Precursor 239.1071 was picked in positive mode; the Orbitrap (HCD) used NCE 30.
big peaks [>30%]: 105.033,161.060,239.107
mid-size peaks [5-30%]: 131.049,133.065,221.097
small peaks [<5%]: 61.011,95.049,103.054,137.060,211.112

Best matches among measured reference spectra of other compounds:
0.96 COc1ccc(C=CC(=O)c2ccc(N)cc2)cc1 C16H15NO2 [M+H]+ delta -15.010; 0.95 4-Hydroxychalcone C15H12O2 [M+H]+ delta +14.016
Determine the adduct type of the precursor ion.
[M+H]+
What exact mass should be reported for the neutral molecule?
238.0994
Proposed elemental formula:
C16H14O2
Formula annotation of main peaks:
221.097 C16H13O+; 211.112 C15H15O+; 161.060 C10H9O2+; 133.065 C9H9O+; 131.049 C9H7O+; 105.033 C7H5O+; 103.054 C8H7+; 95.049 C6H7O+
Predicted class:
Phenylpropanoids and polyketides > Linear 1,3-diarylpropanoids
Connectivity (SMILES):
COc1ccc(C=CC(=O)c2ccccc2)cc1
Which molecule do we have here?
4-Methoxychalcone
Reported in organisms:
Ficus lyrata
